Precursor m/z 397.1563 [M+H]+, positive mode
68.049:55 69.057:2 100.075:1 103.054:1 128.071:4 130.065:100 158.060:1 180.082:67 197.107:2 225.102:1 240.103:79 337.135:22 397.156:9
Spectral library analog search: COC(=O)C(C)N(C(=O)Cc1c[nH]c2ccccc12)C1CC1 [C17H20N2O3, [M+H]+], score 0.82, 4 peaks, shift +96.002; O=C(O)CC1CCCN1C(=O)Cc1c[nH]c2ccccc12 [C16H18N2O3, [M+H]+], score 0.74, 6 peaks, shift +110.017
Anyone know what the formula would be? C22H21FN2O4
SMILES: COC(=O)C1CC(Oc2ccccc2F)CN1C(=O)Cc1c[nH]c2ccccc12
MS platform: Orbitrap ID-X
CE: merged NCE 20/30/60
